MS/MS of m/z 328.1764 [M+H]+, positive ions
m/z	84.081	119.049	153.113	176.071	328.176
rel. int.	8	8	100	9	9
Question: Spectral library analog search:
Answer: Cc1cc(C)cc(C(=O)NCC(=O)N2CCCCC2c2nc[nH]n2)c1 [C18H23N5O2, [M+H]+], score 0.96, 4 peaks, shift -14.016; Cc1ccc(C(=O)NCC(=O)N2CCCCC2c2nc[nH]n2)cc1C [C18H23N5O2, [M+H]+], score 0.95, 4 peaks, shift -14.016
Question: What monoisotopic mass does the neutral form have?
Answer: 327.1695
Question: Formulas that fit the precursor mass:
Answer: C14H25ClF3N3 (+0.7 ppm), C17H21N5O2 (-1.2 ppm), C16H25NO6 (+2.9 ppm), C14H30FNO2S2 (-3.3 ppm), C14H22FN5O3 (-4.7 ppm); 15 CHNOPSFCl formulas within 5 ppm
Question: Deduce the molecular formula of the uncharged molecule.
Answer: C17H21N5O2
Question: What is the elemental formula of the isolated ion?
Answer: C17H22N5O2+
Question: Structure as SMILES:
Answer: Cc1ccccc1C(=O)NCC(=O)N1CCCC(n2cncn2)C1
Question: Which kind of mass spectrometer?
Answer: Orbitrap ID-X
Question: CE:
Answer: NCE 15%
